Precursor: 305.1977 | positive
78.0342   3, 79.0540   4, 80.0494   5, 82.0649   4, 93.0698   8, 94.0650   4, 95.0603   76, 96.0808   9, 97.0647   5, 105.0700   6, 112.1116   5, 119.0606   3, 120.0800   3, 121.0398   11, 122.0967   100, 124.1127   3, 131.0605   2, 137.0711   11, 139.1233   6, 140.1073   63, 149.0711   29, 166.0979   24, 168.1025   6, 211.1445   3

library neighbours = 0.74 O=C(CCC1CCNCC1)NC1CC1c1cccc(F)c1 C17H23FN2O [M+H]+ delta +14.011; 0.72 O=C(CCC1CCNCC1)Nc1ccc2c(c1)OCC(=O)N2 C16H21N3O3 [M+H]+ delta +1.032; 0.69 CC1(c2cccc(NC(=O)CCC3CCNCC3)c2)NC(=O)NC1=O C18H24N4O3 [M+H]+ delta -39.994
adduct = [M+H]+
formula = C16H24N4O2
precursor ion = C16H25N4O2+
groups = amide, secondary amine, pyridine, piperidine
smiles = C(CC(=O)Nc1cccnc1)NC(=O)CCC1CCNCC1
instrument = Bruker timsTOF Pro 2
collision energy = 40 eV
ccs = 165.9
